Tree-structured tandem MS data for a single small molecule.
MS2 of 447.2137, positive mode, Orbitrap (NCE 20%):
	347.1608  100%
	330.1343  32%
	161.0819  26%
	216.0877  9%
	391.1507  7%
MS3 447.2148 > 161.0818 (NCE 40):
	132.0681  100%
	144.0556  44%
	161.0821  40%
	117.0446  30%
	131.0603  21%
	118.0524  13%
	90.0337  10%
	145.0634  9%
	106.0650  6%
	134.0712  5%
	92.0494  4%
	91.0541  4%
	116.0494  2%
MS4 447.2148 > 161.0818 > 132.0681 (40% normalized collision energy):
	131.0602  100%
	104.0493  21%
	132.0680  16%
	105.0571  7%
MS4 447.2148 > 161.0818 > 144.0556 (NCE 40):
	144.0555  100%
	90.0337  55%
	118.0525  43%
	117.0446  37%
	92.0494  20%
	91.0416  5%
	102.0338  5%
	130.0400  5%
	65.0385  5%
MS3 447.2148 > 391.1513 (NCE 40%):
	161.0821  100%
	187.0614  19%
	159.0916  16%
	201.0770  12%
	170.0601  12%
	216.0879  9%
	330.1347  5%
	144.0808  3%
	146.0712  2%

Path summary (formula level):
C24H27N6O3+ -(C16H18N2O3)-> C8H9N4+ -(HN2)-> C8H8N2+
C24H27N6O3+ -(C16H18N2O3)-> C8H9N4+ -(H3N)-> C8H6N3+
C24H27N6O3+ -(C4H8)-> C20H19N6O3+
Question: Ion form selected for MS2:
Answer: [M+H]+
Question: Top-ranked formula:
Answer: C24H26N6O3
Question: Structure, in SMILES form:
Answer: c1cccc2[nH]cc(CC(NC(=O)OC(C)(C)C)C(=O)NNc3ncnc4ccccc34)c12
